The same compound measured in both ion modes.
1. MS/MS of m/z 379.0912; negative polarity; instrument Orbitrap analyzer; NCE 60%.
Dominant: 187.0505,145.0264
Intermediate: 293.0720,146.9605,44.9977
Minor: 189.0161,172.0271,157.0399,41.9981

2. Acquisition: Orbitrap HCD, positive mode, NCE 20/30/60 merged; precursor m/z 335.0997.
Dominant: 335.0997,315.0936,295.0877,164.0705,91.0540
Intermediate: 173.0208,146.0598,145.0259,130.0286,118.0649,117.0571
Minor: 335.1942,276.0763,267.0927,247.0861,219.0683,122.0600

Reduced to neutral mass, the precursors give 334.0930 from 379.0912 as [M+HCOO]-, 334.0924 from 335.0997 as [M+H]+.
Q: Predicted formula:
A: C17H13F3N2O2
Q: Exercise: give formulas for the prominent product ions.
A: from the [M+HCOO]- precursor, 293.0720 C17H10FN2O2-; 187.0505 C10H7N2O2-; 172.0271 C9H4N2O2-; 145.0264 C7H4F3-; 41.9981 CNO-
Q: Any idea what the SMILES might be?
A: C(F)(F)(F)c1ccccc1C(=O)Nc1ccc2c(c1)CC(=O)N2C
